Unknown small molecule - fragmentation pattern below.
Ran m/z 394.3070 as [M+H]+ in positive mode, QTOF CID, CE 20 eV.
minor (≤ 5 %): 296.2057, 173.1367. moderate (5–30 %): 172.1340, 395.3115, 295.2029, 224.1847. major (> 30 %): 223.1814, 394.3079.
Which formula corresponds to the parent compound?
C22H39N3O3
Structural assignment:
C1CC(C)CCN1C1CCC(NC(=O)N2CCCC2C2COCCC2O)CC1
Compound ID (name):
2-(4-hydroxyoxan-3-yl)-N-[4-(4-methylpiperidin-1-yl)cyclohexyl]pyrrolidine-1-carboxamide
